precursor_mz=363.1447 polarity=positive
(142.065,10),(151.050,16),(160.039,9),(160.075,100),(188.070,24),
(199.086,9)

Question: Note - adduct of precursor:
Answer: [M+H]+
Question: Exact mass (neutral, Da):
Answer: 362.1379
Question: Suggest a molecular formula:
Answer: C20H18N4O3
Question: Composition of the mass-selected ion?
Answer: C20H19N4O3+
Question: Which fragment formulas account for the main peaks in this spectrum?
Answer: 199.086 C12H11N2O+, 160.039 C9H6NO2+, 151.050 C7H7N2O2+, 142.065 C10H8N+
Question: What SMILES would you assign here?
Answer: Cc1cc2ccccc2nc1C(=O)N1CC2CC1C2c1ocnc1C(N)=O
Question: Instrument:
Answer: Orbitrap ID-X
Question: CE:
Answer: 30% (normalized)
